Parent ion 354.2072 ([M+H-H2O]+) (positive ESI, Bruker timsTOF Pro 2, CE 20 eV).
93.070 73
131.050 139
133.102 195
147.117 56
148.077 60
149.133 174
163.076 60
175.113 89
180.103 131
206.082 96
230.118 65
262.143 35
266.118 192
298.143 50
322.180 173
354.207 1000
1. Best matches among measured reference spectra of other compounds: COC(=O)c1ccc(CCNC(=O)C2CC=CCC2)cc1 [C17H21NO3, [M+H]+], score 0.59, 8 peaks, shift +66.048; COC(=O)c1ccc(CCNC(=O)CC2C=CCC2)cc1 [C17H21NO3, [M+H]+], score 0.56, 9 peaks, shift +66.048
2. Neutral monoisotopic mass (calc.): 371.2097
3. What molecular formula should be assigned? C22H29NO4
4. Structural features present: ester, amide, alcohol, methoxy, benzene ring
5. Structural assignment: c1cc(CCNC(=O)CC23CC4CC(CC(O)(C4)C2)C3)ccc1C(=O)OC
